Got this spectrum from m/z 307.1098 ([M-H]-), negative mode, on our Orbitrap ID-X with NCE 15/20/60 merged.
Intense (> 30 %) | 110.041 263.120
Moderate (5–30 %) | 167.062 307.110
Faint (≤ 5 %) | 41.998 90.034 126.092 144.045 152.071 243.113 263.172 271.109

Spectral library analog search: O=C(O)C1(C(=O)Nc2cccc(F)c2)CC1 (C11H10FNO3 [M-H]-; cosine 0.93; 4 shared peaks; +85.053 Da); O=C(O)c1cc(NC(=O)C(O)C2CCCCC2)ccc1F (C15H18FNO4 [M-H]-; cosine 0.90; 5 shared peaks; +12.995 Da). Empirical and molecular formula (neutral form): C15H17FN2O4. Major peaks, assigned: 263.120 C14H16FN2O2-, 167.062 C8H8FN2O-, 110.041 C6H5FN-. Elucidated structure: O=C(CN1CCCCCC1=O)Nc1ccc(F)c(C(=O)O)c1.
